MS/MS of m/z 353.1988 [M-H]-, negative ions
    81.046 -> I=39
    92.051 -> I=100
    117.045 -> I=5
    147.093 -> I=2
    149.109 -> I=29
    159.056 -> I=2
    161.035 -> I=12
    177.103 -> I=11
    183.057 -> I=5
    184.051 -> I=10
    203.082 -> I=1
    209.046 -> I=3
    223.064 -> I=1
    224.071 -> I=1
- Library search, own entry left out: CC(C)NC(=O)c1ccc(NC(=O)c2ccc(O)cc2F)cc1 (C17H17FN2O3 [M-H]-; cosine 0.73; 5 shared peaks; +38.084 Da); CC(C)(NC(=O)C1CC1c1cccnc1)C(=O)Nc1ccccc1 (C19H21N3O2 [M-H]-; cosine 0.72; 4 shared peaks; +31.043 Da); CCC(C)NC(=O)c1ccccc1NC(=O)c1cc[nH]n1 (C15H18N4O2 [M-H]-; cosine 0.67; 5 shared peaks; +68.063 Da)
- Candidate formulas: C14H32Cl2N6 (-1.3 ppm), C20H26N4O2 (+1.4 ppm), C19H31ClN2O2 (-3.8 ppm), C19H30O6 (+5.2 ppm), C14H31ClN4O4 (+7.6 ppm); 40 CHNOPSFCl formulas within 10 ppm
- Deduce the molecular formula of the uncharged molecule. C20H26N4O2
- Fragment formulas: 177.103 C10H13N2O-; 161.035 C8H5N2O2-; 149.109 C9H13N2-; 92.051 C6H6N-; 81.046 C4H5N2-
- Any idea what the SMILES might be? Cc1c(C(=O)Nc2ccccc2C(=O)NC(C)C)cnn1C1CCCC1
- Instrument: Bruker timsTOF Pro 2
- Collision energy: 60 eV
- CCS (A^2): 195.1
